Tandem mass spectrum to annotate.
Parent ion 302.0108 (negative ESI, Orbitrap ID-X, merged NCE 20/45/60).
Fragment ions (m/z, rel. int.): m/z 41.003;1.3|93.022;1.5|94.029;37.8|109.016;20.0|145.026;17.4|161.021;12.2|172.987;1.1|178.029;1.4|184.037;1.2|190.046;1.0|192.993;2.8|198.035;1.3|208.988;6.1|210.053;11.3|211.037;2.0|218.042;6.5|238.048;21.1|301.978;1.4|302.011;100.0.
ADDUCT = [M-H]-
NEUTRAL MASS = 303.0177
PRECURSOR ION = C12H7F3NO3S-
FRAGMENTS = 145.026 C7H4F3-; 94.029 C5H4NO-
FORMULA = C12H8F3NO3S
RDBE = 8
GROUPS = sulfone, benzene ring, pyridine, trifluoromethyl
SMILES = c1cc(S(=O)(=O)c2cccc(C(F)(F)F)c2)ncc1O
